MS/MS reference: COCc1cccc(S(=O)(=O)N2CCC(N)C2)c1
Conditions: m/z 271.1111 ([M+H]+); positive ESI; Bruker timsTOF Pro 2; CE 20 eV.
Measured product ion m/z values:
239.085 (100), 271.112 (93), 121.065 (59), 83.061 (56), 254.085 (50), 185.027 (42), 222.059 (14), 149.071 (11)
CCS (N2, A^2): 166.5
